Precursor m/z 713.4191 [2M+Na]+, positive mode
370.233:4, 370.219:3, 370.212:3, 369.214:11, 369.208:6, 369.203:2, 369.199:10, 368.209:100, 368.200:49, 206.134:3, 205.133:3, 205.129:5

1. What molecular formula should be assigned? C18H27N5O2
2. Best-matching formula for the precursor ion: C36H54N10NaO4+
3. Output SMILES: [nH]1ncc2c1C(NC(=O)N1CCCC(C(=O)NCC3CC3)C1)CCC2
4. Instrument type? Bruker timsTOF Pro 2
5. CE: 60 eV
